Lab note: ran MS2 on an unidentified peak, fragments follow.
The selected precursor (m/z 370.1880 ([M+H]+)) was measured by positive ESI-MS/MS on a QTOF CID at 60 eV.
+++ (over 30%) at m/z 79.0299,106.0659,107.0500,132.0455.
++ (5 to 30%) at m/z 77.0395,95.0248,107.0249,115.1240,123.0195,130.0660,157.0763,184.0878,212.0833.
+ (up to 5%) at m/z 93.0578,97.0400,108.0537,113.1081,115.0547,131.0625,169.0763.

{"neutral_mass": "369.1801", "formula": "C19H23N5O3", "rdbe": "11", "groups": "carboxylic acid, amide, tertiary amine, benzene ring, piperazine", "smiles": "CCN1CCN(Cc2ccc(NC(=O)c3cnc(C(=O)O)cn3)cc2)CC1", "name": "5-({4-[(4-ethylpiperazin-1-yl)methyl]phenyl}carbamoyl)pyrazine-2-carboxylic acid"}
